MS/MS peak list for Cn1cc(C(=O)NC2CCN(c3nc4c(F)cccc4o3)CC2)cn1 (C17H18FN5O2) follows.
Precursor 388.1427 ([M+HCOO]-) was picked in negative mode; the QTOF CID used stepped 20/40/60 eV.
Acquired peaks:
- (342.1384, 1000)
- (151.0307, 126)
- (150.0225, 40)
- (81.0462, 85)
CCS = 197.6
